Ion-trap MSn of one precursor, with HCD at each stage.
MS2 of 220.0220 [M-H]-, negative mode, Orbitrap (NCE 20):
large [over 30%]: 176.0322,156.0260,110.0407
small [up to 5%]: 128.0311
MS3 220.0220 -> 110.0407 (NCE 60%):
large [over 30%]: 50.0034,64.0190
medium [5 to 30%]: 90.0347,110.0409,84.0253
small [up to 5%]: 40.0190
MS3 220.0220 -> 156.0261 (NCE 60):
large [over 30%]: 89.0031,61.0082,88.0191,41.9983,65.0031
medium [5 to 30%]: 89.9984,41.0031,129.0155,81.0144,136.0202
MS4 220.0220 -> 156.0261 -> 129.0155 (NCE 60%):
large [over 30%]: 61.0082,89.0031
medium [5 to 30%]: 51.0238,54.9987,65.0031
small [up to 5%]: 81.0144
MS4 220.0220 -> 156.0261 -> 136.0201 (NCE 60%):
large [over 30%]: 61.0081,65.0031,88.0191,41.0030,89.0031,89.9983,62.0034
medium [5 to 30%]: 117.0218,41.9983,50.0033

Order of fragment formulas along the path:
C8H5F3NO3- -(CHFO2)-> C7H4F2NO- -(CHN)-> C6H3F2O-
C8H5F3NO3- -(CHFO2)-> C7H4F2NO- -(FH)-> C7H3FNO-
Question: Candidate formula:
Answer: C8H6F3NO3
Question: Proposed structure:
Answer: C(C(=O)O)n1cc(C(F)(F)F)ccc1=O
